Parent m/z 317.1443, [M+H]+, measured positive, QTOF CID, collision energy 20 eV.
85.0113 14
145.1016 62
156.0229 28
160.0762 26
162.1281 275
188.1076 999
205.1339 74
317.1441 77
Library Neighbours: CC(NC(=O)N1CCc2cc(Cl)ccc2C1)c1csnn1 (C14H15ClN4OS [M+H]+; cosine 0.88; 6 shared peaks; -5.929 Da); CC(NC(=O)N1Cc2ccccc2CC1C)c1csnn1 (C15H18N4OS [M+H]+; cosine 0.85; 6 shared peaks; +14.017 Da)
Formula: C16H20N4OS
Fragments: 205.1339 C12H17N2O+; 188.1076 C12H14NO+; 162.1281 C11H16N+; 145.1016 C11H13+
Groups: urea, benzene ring
Smiles: C1Cc2cc(CC)ccc2CN1C(=O)NC(C)c1csnn1
